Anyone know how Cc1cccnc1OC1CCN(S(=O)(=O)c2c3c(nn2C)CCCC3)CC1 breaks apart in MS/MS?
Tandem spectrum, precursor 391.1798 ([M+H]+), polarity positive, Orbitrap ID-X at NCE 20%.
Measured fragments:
110.0599 (17, C6H8NO+), 199.0536 (4, C8H11N2O2S+), 218.1653 (5), 228.0802 (28, C9H14N3O2S+), 282.1272 (100, C13H20N3O2S+)
